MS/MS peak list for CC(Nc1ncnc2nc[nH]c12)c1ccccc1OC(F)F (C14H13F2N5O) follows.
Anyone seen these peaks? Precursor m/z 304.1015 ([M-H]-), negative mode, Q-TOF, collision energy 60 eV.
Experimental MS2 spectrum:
Product m/z,Rel. Int.
90.0094,7
92.0252,25
93.0349,7
106.0285,14
107.0364,24
117.0201,32
119.0367,4
132.0312,58
133.0391,38
134.0471,100
144.0310,16
160.0621,15
171.0554,2
193.0501,2
195.0669,3
220.0638,3
